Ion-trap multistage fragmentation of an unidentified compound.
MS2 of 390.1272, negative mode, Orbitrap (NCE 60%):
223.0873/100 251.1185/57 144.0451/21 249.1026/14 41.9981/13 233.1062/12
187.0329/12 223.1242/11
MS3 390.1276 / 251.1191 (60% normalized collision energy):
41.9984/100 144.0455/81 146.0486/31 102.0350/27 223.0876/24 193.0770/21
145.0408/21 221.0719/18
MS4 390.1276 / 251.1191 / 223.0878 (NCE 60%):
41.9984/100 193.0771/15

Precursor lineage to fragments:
C22H20N3O2S-, minus C6H5NOS gives C16H15N2O-, minus C2H4 gives C14H11N2O-
Adduct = [M-H]-
Formula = C22H21N3O2S
Smiles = O=C(NCc1cccs1)Nc1ccc2c(c1)N(C(=O)c1ccccc1)CCC2
